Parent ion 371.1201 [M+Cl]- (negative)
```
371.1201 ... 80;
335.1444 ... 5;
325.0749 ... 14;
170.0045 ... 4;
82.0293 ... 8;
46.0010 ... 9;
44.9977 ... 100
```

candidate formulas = C17H24N2O3S (-0.2 ppm), C17H21F5O (-1.7 ppm), C7H20ClF3N10 (-1.8 ppm), C14H25FN2O4S (-3.6 ppm); 23 CHNOPSFCl formulas within 5 ppm
formula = C17H24N2O3S
precursor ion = C17H24ClN2O3S-
fragments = 335.1444 C17H23N2O3S-, 82.0293 C4H4NO-
smiles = O=C(NC(c1ccccc1)C1CCCC1)N1CCS(=O)(=O)CC1
instrument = Orbitrap ID-X
collision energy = NCE 15%
